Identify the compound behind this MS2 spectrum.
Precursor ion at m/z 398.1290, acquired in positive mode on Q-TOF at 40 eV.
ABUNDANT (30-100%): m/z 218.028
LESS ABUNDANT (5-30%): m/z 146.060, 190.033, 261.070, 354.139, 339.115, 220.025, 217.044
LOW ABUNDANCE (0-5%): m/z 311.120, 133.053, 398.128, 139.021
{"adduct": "[M+H]+", "precursor_ion": "C19H20N5O3S+", "fragments": "354.139 C18H20N5OS+; 261.070 C13H13N2O2S+; 218.028 C11H8NO2S+; 217.044 C11H9N2OS+; 190.033 C10H8NOS+", "formula": "C19H19N5O3S", "smiles": "COc1ccc(-c2nc(C(=O)N3CCN(c4cnn(C)c4)C(=O)C3)cs2)cc1"}
